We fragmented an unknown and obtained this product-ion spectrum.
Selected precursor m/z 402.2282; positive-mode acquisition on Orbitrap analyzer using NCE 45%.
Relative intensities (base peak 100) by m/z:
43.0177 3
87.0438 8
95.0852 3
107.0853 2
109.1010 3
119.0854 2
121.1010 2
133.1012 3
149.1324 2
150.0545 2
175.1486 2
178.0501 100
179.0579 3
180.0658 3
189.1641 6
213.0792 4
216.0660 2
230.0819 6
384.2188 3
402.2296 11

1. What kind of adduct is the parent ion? [M+H]+
2. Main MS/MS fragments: 230.0819 C13H12NO3+, 213.0792 C13H11NO2+, 189.1641 C14H21+, 180.0658 C9H10NO3+, 178.0501 C9H8NO3+, 109.1010 C8H13+, 87.0438 C4H7O2+
3. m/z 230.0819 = C13H12NO3+
4. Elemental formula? C23H31NO5
5. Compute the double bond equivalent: 9
6. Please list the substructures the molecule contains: lactam; phenol; alcohol; benzene ring
7. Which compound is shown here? Chartarlactam J
8. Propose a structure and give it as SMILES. CC1CCC2C(C)(C)C(O)C(O)CC2(C)C12Cc1c(O)cc3c(c1O2)CNC3=O
